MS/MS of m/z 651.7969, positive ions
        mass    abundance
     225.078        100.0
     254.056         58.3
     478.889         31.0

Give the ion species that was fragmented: [M+H]+. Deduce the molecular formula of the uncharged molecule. C15H12I3NO4. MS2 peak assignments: 478.889 C14H11I2NO2+. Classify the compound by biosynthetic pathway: Amino acids and Peptides > Small peptides > Aminoacids. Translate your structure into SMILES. NC(Cc1cc(I)c(Oc2ccc(O)c(I)c2)c(I)c1)C(=O)O. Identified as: liothyronine. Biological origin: Homo sapiens. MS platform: Orbitrap ID-X. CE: NCE 30%.
